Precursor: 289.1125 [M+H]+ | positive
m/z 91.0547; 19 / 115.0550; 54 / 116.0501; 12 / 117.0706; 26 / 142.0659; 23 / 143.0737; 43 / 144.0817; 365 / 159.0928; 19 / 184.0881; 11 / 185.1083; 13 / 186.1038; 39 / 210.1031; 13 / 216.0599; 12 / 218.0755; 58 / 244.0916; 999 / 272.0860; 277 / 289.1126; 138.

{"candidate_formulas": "C8H15F3N4O4 (+2.4 ppm), C12H23Cl2FO2 (-2.4 ppm), C14H16N4OS (+2.6 ppm); 35 CHNOPSFCl formulas within 10 ppm", "formula": "C14H16N4OS", "smiles": "CC(Sc1n[nH]c(-c2ccc3c(c2)CCC3)n1)C(N)=O", "instrument": "Bruker timsTOF Pro 2", "collision_energy": "stepped 20/40/60 eV", "ccs": "168.9"}
